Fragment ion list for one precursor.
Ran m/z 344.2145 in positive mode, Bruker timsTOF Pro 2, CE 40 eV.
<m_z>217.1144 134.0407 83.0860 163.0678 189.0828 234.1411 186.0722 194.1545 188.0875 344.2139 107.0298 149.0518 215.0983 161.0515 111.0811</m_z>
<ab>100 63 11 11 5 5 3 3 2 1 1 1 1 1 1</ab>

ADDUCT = [M+H]+
PRECURSOR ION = C20H27FN3O+
FORMULA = C20H26FN3O
RDBE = 9
NAME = N-{1-[(2-cyano-4-fluorophenyl)methyl]piperidin-4-yl}-2-cyclopentylacetamide
SMILES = c1cc(CN2CCC(NC(=O)CC3CCCC3)CC2)c(C#N)cc1F
